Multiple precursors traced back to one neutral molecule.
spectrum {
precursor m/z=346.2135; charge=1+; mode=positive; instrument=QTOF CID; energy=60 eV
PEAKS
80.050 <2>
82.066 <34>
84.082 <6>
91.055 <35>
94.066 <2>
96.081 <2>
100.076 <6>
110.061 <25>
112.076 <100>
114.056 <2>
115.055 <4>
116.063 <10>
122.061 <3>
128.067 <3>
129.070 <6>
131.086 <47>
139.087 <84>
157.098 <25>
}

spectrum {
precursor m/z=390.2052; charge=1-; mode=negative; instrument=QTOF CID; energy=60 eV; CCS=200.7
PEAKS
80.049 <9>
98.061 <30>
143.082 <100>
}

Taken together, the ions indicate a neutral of 345.2062 from 346.2135 as [M+H]+; 345.2070 from 390.2052 as [M+HCOO]-.
{"formula": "C19H27N3O3", "fragments": "from the [M+H]+ precursor, 139.087 C7H11N2O+; 131.086 C10H11+; 112.076 C6H10NO+; 91.055 C7H7+; 82.066 C5H8N+", "smiles": "NC(=O)C1(O)CCCN(CCC(=O)NC2CCCc3ccccc32)C1", "name": "3-hydroxy-1-{2-[(1,2,3,4-tetrahydronaphthalen-1-yl)carbamoyl]ethyl}piperidine-3-carboxamide"}
